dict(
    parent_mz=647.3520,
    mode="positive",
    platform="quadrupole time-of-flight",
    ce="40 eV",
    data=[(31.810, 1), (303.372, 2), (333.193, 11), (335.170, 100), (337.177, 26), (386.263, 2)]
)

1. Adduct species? [2M+Na]+
2. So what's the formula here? C15H20N8
